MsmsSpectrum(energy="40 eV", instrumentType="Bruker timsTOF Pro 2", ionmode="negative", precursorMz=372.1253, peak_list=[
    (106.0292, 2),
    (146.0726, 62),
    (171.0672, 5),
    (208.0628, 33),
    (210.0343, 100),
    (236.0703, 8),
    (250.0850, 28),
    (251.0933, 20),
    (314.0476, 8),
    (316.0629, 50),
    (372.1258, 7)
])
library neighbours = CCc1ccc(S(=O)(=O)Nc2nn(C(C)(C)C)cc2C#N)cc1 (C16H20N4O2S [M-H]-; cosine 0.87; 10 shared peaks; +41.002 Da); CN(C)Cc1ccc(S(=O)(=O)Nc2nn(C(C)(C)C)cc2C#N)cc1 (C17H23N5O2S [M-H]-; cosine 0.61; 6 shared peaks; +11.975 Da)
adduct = [M-H]-
formula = C16H19N7O2S
fragments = 316.0629 C12H10N7O2S-; 314.0476 C12H8N7O2S-; 210.0343 C8H8N3O2S-; 146.0726 C8H8N3-
neutral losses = C4H8 (butene) to 316.0629
smiles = Cc1nn(C)c2ncc(S(=O)(=O)Nc3nn(C(C)(C)C)cc3C#N)cc12
name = N-(1-tert-butyl-4-cyano-1H-pyrazol-3-yl)-1,3-dimethyl-1H-pyrazolo[3,4-b]pyridine-5-sulfonamide
